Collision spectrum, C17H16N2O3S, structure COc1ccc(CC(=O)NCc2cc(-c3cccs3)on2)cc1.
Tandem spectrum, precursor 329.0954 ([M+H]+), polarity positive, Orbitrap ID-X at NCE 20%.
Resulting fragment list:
small peaks: 329.095. mid-size peaks: 150.091	121.064. big peaks: 181.043.
